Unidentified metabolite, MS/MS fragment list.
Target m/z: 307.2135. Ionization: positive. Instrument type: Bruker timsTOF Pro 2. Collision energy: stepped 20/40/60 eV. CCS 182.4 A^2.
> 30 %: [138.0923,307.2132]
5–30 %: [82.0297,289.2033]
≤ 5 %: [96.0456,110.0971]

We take [M+H]+, so the intact neutral weighs 307.2135 - 1.0073 = 306.2062 Da.
Only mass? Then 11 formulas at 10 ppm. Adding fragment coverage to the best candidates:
C9H26N10S -0.1 ppm, 82%
C16H26N4O2 +2.1 ppm, 100%
C9H23FN10O +7.2 ppm, 100%
C11H24F2N8 -9.7 ppm, 80%
Result: C16H26N4O2 (+2.1 ppm, RDBE 6). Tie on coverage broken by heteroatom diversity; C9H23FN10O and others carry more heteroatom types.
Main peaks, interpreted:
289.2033 C16H25N4O+, loss of water (H2O)
138.0923 C8H12NO+, loss of C8H15N3O
110.0971 C7H12N+, loss of C9H15N3O2
82.0297 C4H4NO+, loss of C12H23N3O
These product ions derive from CC(C)(C)c1nc(Cn2cc(CC(O)C(C)(C)C)nn2)co1, molecular formula C16H26N4O2.
Caveat: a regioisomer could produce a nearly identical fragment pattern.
